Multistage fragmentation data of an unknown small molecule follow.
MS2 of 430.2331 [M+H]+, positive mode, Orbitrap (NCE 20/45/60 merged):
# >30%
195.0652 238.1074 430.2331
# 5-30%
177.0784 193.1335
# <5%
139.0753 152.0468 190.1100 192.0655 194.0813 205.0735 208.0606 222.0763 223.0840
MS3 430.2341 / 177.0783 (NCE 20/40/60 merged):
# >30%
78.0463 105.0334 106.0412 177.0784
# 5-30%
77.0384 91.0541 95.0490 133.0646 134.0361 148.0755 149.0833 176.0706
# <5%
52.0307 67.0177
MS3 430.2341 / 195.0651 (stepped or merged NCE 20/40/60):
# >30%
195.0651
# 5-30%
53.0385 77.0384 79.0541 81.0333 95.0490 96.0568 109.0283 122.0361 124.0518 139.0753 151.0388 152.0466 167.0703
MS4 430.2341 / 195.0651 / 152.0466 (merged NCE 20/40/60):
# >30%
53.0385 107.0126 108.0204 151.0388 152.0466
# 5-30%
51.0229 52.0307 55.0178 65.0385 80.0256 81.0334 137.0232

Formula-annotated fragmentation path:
C23H32N3O5+, minus C13H21N2O3 gives C10H11NO2+
C23H32N3O5+, minus C13H21N3O gives C10H11O4+, minus C2H3O gives C8H8O3+
formula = C23H31N3O5
smiles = COc1ccccc1N1CCN(CCNC(=O)c2cc(OC)c(OC)c(OC)c2)CC1
